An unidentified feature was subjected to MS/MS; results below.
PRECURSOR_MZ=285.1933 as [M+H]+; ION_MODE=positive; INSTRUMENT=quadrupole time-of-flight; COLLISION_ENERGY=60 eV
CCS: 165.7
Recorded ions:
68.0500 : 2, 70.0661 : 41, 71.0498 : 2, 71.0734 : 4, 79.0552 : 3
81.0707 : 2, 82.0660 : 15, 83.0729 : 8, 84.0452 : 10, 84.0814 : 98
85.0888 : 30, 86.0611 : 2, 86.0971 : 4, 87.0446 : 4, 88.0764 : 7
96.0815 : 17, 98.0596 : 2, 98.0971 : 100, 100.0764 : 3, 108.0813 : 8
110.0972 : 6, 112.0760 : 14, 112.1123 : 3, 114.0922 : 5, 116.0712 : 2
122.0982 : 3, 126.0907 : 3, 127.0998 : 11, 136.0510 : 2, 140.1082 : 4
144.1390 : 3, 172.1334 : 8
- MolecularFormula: C13H24N4O3
- Output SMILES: COCC1CN(Cc2nc(N(C)C)no2)CC(C)(C)O1
